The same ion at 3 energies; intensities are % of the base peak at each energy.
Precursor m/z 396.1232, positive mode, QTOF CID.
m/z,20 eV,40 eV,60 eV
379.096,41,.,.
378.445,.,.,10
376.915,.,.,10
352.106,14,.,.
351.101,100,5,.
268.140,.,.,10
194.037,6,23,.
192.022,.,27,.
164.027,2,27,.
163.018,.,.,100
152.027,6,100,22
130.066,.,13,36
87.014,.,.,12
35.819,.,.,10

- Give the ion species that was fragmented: [M+H]+
- Major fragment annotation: 379.096 C20H16ClN4O2+, 351.101 C19H16ClN4O+
- Assigned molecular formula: C20H18ClN5O2
- Any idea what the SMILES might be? c1(C)c(C(=O)N2Cc3ccccc3CC2C(N)=O)nnn1-c1ccccc1Cl
